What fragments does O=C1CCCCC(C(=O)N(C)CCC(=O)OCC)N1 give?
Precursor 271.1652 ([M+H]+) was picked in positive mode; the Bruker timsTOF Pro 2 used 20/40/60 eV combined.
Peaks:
(67.055, 8), (84.081, 18), (112.076, 62), (132.102, 100), (171.113, 7), (194.081, 8), (225.124, 18), (271.165, 39)
Ion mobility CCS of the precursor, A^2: 164.7
